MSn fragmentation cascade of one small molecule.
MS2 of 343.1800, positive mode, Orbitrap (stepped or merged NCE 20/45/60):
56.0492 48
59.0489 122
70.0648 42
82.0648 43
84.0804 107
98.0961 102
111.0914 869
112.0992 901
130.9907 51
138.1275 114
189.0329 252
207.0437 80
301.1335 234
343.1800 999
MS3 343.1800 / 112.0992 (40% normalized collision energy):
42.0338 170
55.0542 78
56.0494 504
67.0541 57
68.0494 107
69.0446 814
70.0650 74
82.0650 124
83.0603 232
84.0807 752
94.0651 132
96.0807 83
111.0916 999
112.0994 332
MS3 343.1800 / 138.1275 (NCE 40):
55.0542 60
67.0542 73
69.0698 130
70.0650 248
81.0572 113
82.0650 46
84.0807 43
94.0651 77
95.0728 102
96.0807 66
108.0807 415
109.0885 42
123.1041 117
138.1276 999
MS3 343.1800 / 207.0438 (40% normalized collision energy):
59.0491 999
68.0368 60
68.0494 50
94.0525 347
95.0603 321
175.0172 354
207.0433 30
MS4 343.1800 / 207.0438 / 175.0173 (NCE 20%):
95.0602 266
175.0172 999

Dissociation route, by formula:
C15H27N4O3S+, minus C9H15N2O3S gives C6H12N2+
C15H27N4O3S+, minus C6H11N3O3S gives C9H16N+
Question: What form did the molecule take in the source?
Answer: [M+H]+
Question: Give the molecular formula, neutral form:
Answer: C15H26N4O3S
Question: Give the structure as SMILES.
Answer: S(=O)(=O)(c1cnn(CCOC)c1)N1CC(N2CCCC2)CC1C
